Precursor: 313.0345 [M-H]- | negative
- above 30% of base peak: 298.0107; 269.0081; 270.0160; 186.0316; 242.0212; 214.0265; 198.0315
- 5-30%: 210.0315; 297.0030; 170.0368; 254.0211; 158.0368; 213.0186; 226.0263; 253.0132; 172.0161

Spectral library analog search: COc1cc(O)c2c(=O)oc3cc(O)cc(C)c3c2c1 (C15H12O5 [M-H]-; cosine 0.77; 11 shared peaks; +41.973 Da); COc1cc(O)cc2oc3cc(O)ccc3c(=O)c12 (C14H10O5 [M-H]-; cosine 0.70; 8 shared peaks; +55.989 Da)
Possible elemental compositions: C7H7ClF4N8 (-0.2 ppm), C9H7FN6O6 (+2.1 ppm), C16H10O7 (-2.8 ppm), C9H15FN2O5S2 (+3.6 ppm), C8H12ClFN4O6 (-3.7 ppm); 44 CHNOPSFCl formulas within 5 ppm
State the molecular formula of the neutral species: C16H10O7
Parent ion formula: C16H9O7-
Structure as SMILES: c1(O)cc(OC)cc2oc(=O)c3c4cc(O)c(O)cc4oc3c12
Compound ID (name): Wedelolactone
Predominant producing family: Asteraceae
Instrument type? Orbitrap ID-X
Energy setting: NCE 60%
